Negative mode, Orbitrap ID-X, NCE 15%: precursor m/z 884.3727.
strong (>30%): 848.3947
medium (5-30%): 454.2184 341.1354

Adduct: [M+Cl]-
Formula: C42H51N13O7
Fragments: 848.3947 C42H50N13O7-
Rdbe: 24
Name: diABZI STING agonist-1
Smiles: CCn1nc(C)cc1C(=O)Nc1nc2cc(C(N)=O)cc(OC)c2n1CC=CCn1c(NC(=O)c2cc(C)nn2CC)nc2cc(C(N)=O)cc(OCCCN3CCOCC3)c21
